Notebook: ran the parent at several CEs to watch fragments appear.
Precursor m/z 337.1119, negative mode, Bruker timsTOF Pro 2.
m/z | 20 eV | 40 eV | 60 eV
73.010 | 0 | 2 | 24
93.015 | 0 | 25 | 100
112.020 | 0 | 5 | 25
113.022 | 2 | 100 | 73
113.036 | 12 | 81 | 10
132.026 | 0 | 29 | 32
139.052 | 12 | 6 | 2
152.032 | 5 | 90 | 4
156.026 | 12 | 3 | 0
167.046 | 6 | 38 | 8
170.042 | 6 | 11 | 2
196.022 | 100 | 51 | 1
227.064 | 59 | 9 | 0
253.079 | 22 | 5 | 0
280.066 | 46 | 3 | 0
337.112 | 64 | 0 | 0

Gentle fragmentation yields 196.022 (C9H4F2NO2-) as the main ion, while stronger fragmentation makes 93.015 (C6H2F-) the main ion.
adduct	[M-H]-
fragments	227.064 C10H9F2N2O2-; 196.022 C9H4F2NO2-; 170.042 C8H6F2NO-; 152.032 C8H4F2N-; 132.026 C8H3FN-; 113.036 C4H5N2O2-; 113.022 C6H3F2-; 93.015 C6H2F-
formula	C15H16F2N4O3
smiles	Cc1noc(C(C)N(C)C(=O)CNC(=O)c2cc(F)cc(F)c2)n1
